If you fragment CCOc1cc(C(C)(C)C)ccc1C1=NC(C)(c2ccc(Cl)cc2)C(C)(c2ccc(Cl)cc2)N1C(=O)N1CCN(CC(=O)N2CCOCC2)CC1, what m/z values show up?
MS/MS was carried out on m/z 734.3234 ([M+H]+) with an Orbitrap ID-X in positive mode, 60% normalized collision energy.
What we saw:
strong (>30%): 125.0708 [C6H9N2O+]
medium (5-30%): 70.0285 [C3H4NO+] 100.0756 [C5H10NO+] 127.0863 [C6H11N2O+]
weak (<5%): 198.1242 [C9H16N3O2+]
